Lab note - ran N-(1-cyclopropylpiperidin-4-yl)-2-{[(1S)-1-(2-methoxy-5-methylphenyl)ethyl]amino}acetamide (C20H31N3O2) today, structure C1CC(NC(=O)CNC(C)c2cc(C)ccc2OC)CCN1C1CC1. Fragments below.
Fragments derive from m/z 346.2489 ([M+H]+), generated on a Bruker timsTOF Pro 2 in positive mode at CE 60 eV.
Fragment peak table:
strong (>30%): 91.055 117.071 119.086
medium (5-30%): 93.070 96.081 103.055 104.062 115.054 124.111 134.072 149.097
weak (<5%): 77.040 82.067 94.067 121.064 133.064
